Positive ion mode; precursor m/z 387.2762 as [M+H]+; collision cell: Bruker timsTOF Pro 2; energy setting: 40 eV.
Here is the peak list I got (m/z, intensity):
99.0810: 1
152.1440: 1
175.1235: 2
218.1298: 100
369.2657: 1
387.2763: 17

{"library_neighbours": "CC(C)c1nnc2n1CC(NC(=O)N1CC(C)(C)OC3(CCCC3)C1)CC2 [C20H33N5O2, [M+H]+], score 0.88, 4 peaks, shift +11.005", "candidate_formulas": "C15H34N10S (+0.2 ppm), C22H34N4O2 (+1.9 ppm), C21H38O6 (+5.4 ppm), C15H31FN10O (+5.9 ppm), C27H34N2 (-8.5 ppm); 26 CHNOPSFCl formulas within 10 ppm", "formula": "C22H34N4O2", "precursor_ion": "C22H35N4O2+", "smiles": "CC1(C)CN(C(=O)NCC2CCN(c3ccncc3)CC2)CC2(CCCC2)O1", "name": "7,7-dimethyl-N-{[1-(pyridin-4-yl)piperidin-4-yl]methyl}-6-oxa-9-azaspiro[4.5]decane-9-carboxamide"}
